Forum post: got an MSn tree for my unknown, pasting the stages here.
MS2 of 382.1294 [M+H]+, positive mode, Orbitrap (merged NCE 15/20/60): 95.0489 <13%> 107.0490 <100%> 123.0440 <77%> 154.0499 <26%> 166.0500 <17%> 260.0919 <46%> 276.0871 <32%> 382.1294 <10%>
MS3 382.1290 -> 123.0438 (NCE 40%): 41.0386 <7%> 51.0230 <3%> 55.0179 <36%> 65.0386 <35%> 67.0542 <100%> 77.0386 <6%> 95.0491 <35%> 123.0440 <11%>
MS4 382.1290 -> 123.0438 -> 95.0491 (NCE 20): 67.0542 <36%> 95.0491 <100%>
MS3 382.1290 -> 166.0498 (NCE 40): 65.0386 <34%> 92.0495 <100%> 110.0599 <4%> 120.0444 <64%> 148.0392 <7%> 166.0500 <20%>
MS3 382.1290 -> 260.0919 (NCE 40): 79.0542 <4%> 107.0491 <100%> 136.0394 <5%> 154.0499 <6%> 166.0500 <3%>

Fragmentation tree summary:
C21H20NO6+ -(C14H13NO4)-> C7H7O2+ -(CO)-> C6H7O+
C21H20NO6+ -(C13H12O3)-> C8H8NO3+
C21H20NO6+ -(C7H6O2)-> C14H14NO4+
{"formula": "C21H19NO6", "name": "Lavendustin A", "smiles": "C(c1cc(O)ccc1O)N(Cc1ccccc1O)c1ccc(O)c(C(=O)O)c1"}
